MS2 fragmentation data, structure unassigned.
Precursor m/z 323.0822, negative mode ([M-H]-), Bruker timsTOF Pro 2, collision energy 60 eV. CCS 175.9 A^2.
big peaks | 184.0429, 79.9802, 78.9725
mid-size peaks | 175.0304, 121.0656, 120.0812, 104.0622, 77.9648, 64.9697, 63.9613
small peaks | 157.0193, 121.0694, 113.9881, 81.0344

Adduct [M-H]- -> M = 323.0822 + 1.0073 = 324.0895 Da
Filtering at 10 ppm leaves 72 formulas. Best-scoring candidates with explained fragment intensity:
C13H16N4O4S +0.8 ppm, 98%
C10H17FN4O5S -2.8 ppm, 100%
C8H17ClN8O2S +3.4 ppm, 100%
C11H21N2O5PS -4.3 ppm, 100%
Rather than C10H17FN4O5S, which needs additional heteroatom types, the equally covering C13H16N4O4S is selected (+0.8 ppm, RDBE 8).
The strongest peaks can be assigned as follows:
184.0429 C8H10NO2S-, loss of C5H5N3O2
157.0193 C4H5N4OS-, loss of C9H10O3
121.0656 C8H9O-, loss of C5H6N4O3S
104.0622 C8H8-, loss of C5H7N4O4S
79.9802 H2NO2S-, loss of C13H13N3O2
78.9725 HNO2S-, loss of C13H14N3O2
77.9648 NO2S-, loss of C13H15N3O2
64.9697 HO2S-, loss of C13H14N4O2
63.9613 O2S-, loss of C13H15N4O2
Note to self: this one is Cc1ccc(S(=O)(=O)NCc2cnn(C)n2)c(C)c1C(=O)O, C13H16N4O4S.
